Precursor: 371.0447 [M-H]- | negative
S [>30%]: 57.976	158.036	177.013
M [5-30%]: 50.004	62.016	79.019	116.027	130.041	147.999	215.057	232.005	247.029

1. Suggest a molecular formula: C16H12N4O5S
2. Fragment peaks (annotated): 247.029 C10H7N4O2S-; 79.019 C5H3O-; 62.016 C5H2-
3. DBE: 13
4. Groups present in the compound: ester; methoxy; thioether; furan; pyrazole
5. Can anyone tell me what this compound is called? METHYL 5-({[2-(FURAN-2-YL)-4-OXO-4H,5H-PYRAZOLO[1,5-D][1,2,4]TRIAZIN-7-YL]SULFANYL}METHYL)FURAN-2-CARBOXYLATE
6. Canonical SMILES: COC(=O)c1ccc(CSc2n[nH]c(=O)c3cc(-c4ccco4)nn23)o1
7. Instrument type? Orbitrap ID-X, MSn scans merged into one pseudo-MS2
8. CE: NCE 15/20/40/60 merged
